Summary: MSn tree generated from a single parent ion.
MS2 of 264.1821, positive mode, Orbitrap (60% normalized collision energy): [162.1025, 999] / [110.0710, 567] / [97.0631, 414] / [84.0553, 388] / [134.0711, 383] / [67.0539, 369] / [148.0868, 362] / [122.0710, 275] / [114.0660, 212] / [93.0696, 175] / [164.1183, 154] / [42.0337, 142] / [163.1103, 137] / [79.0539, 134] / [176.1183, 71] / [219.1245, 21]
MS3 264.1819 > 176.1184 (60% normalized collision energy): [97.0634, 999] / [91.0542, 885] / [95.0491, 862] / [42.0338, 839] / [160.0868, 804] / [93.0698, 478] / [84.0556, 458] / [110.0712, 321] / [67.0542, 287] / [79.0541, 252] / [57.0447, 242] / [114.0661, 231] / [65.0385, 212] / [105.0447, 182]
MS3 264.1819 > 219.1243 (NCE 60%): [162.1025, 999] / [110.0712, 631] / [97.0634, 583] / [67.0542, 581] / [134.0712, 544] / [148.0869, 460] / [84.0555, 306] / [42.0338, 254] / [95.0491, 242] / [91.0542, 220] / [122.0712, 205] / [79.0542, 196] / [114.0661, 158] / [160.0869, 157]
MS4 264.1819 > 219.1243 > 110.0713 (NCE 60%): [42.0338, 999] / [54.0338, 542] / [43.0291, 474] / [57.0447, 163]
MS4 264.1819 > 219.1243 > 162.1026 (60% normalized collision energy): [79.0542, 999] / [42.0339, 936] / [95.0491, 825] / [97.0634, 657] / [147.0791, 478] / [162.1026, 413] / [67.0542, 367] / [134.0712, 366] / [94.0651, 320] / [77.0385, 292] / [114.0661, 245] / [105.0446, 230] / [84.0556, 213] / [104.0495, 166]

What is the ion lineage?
C13H22N5O+ -(C3H8N2O)-> C10H14N3+
C13H22N5O+ -(C2H7N)-> C11H15N4O+ -(C6H7NO)-> C5H8N3+
C13H22N5O+ -(C2H7N)-> C11H15N4O+ -(C2H3NO)-> C9H12N3+
Which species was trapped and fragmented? [M+H]+
Formula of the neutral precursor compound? C13H21N5O
SMILES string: CCNC(=O)N1CC(c2n[nH]c(C)n2)C(C2CC2)C1
